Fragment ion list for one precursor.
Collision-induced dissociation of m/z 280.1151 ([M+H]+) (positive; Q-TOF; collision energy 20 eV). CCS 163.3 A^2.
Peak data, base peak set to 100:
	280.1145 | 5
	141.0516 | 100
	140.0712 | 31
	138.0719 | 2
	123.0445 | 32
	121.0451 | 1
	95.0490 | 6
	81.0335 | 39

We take [M+H]+, so the intact neutral weighs 280.1151 - 1.0073 = 279.1078 Da.
Only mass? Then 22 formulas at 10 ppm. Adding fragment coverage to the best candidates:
C12H16F3NO3 -1.4 ppm, 96%
C15H15F2NO2 +2.6 ppm, 97%
C12H19F2NO2S -9.4 ppm, 96%
Of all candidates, C15H15F2NO2 explains the product ions best (+2.6 ppm, RDBE 8).
Fragment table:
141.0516 C8H7F2+, loss of C7H9NO2
140.0712 C7H10NO2+, loss of C8H6F2
123.0445 C7H7O2+, loss of C8H9F2N
95.0490 C6H7O+, loss of C9H9F2NO
81.0335 C5H5O+, loss of C10H11F2NO
All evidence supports C15H15F2NO2 with the connectivity CC(NC(=O)CCc1ccco1)c1ccc(F)c(F)c1.
